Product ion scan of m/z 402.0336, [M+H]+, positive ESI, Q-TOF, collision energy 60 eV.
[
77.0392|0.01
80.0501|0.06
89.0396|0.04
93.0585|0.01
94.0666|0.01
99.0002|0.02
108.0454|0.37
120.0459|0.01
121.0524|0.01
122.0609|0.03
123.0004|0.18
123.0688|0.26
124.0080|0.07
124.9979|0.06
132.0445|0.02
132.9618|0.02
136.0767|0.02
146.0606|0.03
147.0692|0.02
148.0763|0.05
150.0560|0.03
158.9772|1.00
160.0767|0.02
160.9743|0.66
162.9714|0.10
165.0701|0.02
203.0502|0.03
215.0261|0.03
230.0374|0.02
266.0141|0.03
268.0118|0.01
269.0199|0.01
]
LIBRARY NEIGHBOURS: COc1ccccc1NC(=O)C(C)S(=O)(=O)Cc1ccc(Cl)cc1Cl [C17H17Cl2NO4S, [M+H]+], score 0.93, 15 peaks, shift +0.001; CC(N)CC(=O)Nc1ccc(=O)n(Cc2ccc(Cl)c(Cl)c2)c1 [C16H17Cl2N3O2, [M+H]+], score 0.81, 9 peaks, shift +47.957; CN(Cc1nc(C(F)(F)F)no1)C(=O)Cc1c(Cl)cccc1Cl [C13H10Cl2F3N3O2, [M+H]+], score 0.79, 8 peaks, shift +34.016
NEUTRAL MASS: 401.0255
FORMULA: C17H17Cl2NO4S
FRAGMENTS: 158.9772 C7H5Cl2+; 123.0688 C7H9NO+; 108.0454 C6H6NO+
GROUPS: amide, sulfone, methoxy, benzene ring, aryl chloride
SMILES: COc1ccccc1NC(=O)C(C)S(=O)(=O)Cc1ccc(Cl)c(Cl)c1
NAME: 2-[(3,4-dichlorophenyl)methanesulfonyl]-N-(2-methoxyphenyl)propanamide
